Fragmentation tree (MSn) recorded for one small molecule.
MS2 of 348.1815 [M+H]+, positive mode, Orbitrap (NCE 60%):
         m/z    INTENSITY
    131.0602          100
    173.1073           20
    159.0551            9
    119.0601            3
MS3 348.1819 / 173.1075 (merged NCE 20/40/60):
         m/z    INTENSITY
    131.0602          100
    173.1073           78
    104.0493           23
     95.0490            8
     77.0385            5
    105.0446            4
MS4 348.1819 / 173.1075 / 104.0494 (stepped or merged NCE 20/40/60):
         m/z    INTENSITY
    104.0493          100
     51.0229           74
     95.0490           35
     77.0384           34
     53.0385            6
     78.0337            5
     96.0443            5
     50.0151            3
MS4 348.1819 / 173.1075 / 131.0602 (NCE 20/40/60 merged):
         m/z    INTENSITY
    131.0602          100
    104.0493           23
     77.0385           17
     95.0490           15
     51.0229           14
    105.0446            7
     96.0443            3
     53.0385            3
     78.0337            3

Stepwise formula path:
C20H22N5O+, minus C9H9N3O gives C11H13N2+, minus C3H6 gives C8H7N2+
Candidate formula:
C20H21N5O
Candidate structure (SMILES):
CC(C)n1cnc2cc(CNC(=O)c3nn(C)c4ccccc34)ccc21
Exam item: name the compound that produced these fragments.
1-METHYL-N-{[1-(PROPAN-2-YL)-1H-1,3-BENZODIAZOL-5-YL]METHYL}-1H-INDAZOLE-3-CARBOXAMIDE
